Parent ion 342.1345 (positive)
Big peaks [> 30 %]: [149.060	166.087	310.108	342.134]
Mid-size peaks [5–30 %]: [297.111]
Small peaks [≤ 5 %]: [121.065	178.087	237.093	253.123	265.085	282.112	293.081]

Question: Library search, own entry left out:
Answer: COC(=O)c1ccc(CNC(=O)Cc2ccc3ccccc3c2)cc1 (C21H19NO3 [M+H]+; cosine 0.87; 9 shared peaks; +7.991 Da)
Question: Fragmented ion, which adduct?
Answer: [M+H]+
Question: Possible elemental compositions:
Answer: C11H21ClFN5O4 (+1.8 ppm), C19H19NO5 (+2.6 ppm), C17H24FNOS2 (-3.3 ppm), C9H18ClF2N9O (-5.5 ppm), C14H17F2N5O3 (-8.0 ppm); 58 CHNOPSFCl formulas within 10 ppm
Question: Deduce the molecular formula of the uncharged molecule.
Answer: C19H19NO5
Question: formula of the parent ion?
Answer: C19H20NO5+
Question: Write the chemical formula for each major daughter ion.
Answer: 310.108 C18H16NO4+, 297.111 C18H17O4+, 166.087 C9H12NO2+, 149.060 C9H9O2+
Question: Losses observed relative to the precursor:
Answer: CH4O (methanol) to 310.108; CH3NO (formamide (or NH3 + CO)) to 297.111
Question: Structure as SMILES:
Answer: COC(=O)c1ccc(CNC(=O)Cc2ccc3c(c2)OCCO3)cc1
Question: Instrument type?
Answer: Bruker timsTOF Pro 2
Question: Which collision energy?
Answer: 20 eV
Question: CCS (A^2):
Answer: 189.1
